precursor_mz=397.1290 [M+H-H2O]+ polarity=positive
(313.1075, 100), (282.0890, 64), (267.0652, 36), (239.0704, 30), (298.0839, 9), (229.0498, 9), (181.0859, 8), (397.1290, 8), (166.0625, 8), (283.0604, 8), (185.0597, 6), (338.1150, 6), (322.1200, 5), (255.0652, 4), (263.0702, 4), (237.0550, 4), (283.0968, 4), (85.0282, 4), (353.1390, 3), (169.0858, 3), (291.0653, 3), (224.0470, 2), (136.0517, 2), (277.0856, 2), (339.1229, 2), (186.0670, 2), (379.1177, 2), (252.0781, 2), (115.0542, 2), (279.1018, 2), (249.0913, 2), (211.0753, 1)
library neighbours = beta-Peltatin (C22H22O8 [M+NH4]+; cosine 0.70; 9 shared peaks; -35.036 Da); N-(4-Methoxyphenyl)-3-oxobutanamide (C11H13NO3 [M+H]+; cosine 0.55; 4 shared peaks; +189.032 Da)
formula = C22H22O8
np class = Shikimates and Phenylpropanoids / Lignans
smiles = COc1cc(C2c3cc4c(cc3C(O)C3COC(=O)C23)OCO4)cc(OC)c1OC
reported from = Sinopodophyllum hexandrum, Podophyllum peltatum, Dysosma pleiantha, among others
instrument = Orbitrap ID-X
collision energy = stepped or merged NCE 20/30/60
